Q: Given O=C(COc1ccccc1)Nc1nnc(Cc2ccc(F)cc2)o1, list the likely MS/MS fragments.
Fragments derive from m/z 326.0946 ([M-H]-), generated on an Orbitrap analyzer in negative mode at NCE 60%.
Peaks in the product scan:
     peak_mz    Abundance   Annotation
--------------------------------------
      41.014           90        CHN2-
      41.998           77         CNO-
      81.009           38      C3HN2O-
      82.017           40     C3H2N2O-
      93.034          801       C6H5O-
      97.028           34     C3H3N3O-
     117.045          999
     133.029           45
     175.050          606
